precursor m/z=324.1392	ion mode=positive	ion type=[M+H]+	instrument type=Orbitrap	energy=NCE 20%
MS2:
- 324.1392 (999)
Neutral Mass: 323.1322
Formula: C20H18FNO2
Precursor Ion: C20H19FNO2+
